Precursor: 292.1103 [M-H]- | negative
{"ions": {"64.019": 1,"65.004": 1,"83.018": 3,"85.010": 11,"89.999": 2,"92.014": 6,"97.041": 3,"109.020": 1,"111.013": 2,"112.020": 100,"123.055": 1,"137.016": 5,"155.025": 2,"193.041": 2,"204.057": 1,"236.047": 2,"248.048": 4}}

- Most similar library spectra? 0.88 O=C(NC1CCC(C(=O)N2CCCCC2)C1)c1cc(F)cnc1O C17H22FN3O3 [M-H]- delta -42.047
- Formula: C14H16FN3O3
- Determine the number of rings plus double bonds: 8
- Putative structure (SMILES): O=C1CCC(NC(=O)c2cc(F)cnc2O)C2(CCC2)N1
- What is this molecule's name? 5-fluoro-2-hydroxy-N-{6-oxo-5-azaspiro[3.5]nonan-9-yl}pyridine-3-carboxamide
- Which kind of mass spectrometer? Bruker timsTOF Pro 2
- Collision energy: 60 eV
- Collision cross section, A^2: 165.9
